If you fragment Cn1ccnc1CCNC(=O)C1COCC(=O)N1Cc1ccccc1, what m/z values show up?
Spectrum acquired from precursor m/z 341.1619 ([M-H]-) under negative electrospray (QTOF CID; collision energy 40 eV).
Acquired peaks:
- tall, 30-100%: 132.0824 [C9H10N-]
- medium, 5-30%: 77.0399 [C6H5-], 130.0663 [C9H8N-]
- short, 0-5%: 116.0488 [C8H6N-]
CCS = 183.6
